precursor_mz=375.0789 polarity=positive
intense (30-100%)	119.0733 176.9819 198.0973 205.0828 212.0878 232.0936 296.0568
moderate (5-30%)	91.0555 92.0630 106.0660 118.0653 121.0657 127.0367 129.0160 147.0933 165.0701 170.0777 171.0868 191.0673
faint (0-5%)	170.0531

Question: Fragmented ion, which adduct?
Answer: [M+H]+
Question: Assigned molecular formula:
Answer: C16H14F4N2O2S
Question: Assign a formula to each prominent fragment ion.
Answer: 296.0568 C14H12F2NO2S+; 176.9819 C6H3F2O2S+; 170.0777 C9H10F2N+; 119.0733 C8H9N+; 118.0653 C8H8N+
Question: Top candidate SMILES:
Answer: N1(CC(F)F)Cc2ccc(NS(=O)(=O)c3c(F)cccc3F)cc2C1
Question: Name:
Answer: N-[2-(2,2-difluoroethyl)-2,3-dihydro-1H-isoindol-5-yl]-2,6-difluorobenzene-1-sulfonamide
Question: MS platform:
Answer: Bruker timsTOF Pro 2
Question: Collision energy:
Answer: 40 eV
Question: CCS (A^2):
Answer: 185.0
